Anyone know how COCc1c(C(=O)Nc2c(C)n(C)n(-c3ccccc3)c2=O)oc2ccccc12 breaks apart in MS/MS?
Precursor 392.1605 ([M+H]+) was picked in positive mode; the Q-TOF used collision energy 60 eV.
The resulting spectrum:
220.0768	15
210.0555	21
186.0568	33
161.0608	23
159.0450	100
146.0369	17
131.0502	58
115.0549	16
105.0707	17
103.0549	43
83.0612	17
77.0393	21
